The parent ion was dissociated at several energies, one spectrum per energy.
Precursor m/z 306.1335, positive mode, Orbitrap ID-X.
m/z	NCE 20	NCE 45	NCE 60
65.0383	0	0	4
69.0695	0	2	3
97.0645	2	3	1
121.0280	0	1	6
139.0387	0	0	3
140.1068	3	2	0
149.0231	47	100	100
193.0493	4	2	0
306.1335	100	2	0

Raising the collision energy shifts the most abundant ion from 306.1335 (C16H20NO5+) to 149.0231 (C8H5O3+).
- Ionization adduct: [M+H]+
- Elemental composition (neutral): C16H19NO5
- Resolved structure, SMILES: O=C(c1ccc2c(c1)OCO2)N1CCOC2(CCOCC2)C1
